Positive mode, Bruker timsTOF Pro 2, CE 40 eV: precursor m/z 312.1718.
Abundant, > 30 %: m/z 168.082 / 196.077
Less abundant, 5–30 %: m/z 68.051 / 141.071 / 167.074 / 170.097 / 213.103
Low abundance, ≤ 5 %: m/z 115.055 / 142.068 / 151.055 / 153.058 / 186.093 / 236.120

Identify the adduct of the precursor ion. [M+H]+. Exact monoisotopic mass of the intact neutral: 311.1634. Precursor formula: C18H22N3O2+. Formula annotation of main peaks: 213.103 C13H13N2O+, 196.077 C13H10NO+, 170.097 C12H12N+, 168.082 C12H10N+, 167.074 C12H9N+, 68.051 C4H6N+. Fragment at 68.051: C4H6N+. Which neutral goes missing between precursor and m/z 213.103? C5H9NO. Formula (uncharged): C18H21N3O2. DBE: 10. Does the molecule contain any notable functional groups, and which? amide; methoxy; secondary amine; benzene ring; pyridine; pyrrolidine. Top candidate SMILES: COC1CNCC1NC(=O)c1cncc(-c2cccc(C)c2)c1. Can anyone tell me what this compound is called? rac-N-[(3R,4R)-4-methoxypyrrolidin-3-yl]-5-(3-methylphenyl)pyridine-3-carboxamide.
